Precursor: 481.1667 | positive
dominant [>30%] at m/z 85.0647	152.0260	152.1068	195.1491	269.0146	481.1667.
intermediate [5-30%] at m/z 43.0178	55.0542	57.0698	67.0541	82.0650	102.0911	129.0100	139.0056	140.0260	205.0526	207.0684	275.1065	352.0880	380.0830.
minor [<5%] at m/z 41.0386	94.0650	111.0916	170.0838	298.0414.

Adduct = [M+H]+
Candidate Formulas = C22H29ClN4O4S (-0.8 ppm), C22H22FN8O2P (+1.4 ppm), C24H30Cl2F4O (-3.2 ppm), C18H22ClF5N8 (+3.8 ppm); 171 CHNOPSFCl formulas within 5 ppm
Formula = C22H29ClN4O4S
Fragments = 352.0880 C16H19ClN3O2S+; 269.0146 C11H10ClN2O2S+; 205.0526 C11H10ClN2+; 195.1491 C11H19N2O+; 152.1068 C9H14NO+; 85.0647 C5H9O+; 67.0541 C5H7+; 43.0178 C2H3O+
Rdbe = 10
Groups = amide, sulfonamide, benzene ring, piperidine, pyrazole, aryl chloride
Name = 1-{[1-(4-CHLOROPHENYL)-3,5-DIMETHYL-1H-PYRAZOL-4-YL]SULFONYL}-N-[(OXOLAN-2-YL)METHYL]PIPERIDINE-4-CARBOXAMIDE
Smiles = Cc1nn(-c2ccc(Cl)cc2)c(C)c1S(=O)(=O)N1CCC(C(=O)NCC2CCCO2)CC1
Instrument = Orbitrap ID-X, MSn scans merged into one pseudo-MS2
Collision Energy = merged NCE 20/30/40/60
